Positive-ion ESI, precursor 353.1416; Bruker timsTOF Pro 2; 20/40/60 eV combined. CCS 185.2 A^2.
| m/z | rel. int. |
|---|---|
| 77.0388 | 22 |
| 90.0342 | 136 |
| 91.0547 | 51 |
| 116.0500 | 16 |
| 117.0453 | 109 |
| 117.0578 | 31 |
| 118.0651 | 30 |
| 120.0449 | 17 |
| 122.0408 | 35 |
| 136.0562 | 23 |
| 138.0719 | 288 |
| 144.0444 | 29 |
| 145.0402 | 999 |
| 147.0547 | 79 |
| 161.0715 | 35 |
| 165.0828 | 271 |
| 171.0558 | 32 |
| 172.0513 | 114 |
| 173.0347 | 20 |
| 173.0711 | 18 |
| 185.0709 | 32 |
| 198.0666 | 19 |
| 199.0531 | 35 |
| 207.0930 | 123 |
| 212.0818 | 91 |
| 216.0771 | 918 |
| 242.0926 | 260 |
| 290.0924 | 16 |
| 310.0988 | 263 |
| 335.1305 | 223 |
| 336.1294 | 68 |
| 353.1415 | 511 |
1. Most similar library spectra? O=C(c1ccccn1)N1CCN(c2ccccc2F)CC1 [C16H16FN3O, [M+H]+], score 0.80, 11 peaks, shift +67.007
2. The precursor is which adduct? [M+H]+
3. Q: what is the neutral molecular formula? C19H17FN4O2
4. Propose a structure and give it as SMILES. O=C(c1nc2ccccc2c(=O)[nH]1)N1CCN(c2ccccc2F)CC1
5. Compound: 2-[4-(2-fluorophenyl)piperazine-1-carbonyl]-3,4-dihydroquinazolin-4-one
